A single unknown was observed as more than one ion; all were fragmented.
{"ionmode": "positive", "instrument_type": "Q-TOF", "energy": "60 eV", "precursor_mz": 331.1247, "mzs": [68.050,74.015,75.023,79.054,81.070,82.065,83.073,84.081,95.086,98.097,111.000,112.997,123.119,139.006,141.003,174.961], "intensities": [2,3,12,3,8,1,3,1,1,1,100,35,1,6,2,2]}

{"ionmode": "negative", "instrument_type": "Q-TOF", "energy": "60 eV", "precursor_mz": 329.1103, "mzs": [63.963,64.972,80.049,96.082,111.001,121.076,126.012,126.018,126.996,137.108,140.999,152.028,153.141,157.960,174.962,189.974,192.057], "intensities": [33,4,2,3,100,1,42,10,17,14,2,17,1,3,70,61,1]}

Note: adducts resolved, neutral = 330.1174 from 331.1247 as [M+H]+; 330.1176 from 329.1103 as [M-H]-.
{"formula": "C15H23ClN2O2S", "fragments": "from the [M-H]- precursor, 189.974 C6H5ClNO2S-, 174.962 C6H4ClO2S-, 137.108 C8H13N2-, 111.001 C6H4Cl-, 63.963 O2S-", "smiles": "CC1(C)CC(NS(=O)(=O)c2ccc(Cl)cc2)CC(C)(C)N1"}
